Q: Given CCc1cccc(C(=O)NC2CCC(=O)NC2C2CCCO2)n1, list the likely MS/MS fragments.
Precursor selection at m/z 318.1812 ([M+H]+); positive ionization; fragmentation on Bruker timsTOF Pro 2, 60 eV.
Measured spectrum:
abundant (over 30%)	77.0393 [C6H5+],79.0549 [C6H7+],106.0657 [C7H8N+]
less abundant (5 to 30%)	71.0498 [C4H7O+],84.0450 [C4H6NO+],91.0548 [C7H7+],94.0655 [C6H8N+],95.0863 [C7H11+],98.0608 [C5H8NO+],133.0764 [C8H9N2+]
low abundance (up to 5%)	81.0341 [C5H5O+],81.0707 [C6H9+],82.0655 [C5H8N+],93.0579 [C6H7N+],105.0708 [C8H9+],108.0814 [C7H10N+],123.0808 [C8H11O+],124.0765 [C7H10NO+],172.0887 [C10H10N3+],173.1027
CCS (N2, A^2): 182.3
